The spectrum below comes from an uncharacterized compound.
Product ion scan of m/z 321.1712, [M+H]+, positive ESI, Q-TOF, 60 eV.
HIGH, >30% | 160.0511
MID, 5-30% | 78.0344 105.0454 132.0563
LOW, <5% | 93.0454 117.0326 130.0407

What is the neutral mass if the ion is [M+H]+? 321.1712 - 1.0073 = 320.1639 Da.
formula_candidates=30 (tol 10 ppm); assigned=C19H20N4O; error=+0.7 ppm; rdbe=12
Reading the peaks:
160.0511 C8H6N3O+, loss of C11H15N
132.0563 C7H6N3+, loss of C12H15NO
78.0344 C5H4N+, loss of C14H17N3O
Assign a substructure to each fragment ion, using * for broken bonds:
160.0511 *C(=O)c1cnn2ccc(C)nc12
132.0563 *c1cnn2ccc(C)nc12
Conclusion: 3-(2-methylphenyl)-1-{5-methylpyrazolo[1,5-a]pyrimidine-3-carbonyl}pyrrolidine, C19H20N4O, Cc1ccn2ncc(C(=O)N3CCC(c4ccccc4C)C3)c2n1.
